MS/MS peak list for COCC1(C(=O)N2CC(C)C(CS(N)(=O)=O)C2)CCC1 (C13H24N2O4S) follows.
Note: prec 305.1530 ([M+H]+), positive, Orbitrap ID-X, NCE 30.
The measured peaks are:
67.0541 100 "C5H7+" | 99.0804 91 "C6H11O+" | 95.0491 8 "C6H7O+" | 179.0850 7 "C6H15N2O2S+" | 305.1534 6 "C13H25N2O4S+" | 69.0698 5 "C5H9+" | 273.1271 4 "C12H21N2O3S+" | 162.0582 3 "C6H12NO2S+" | 45.0335 2 "C2H5O+"
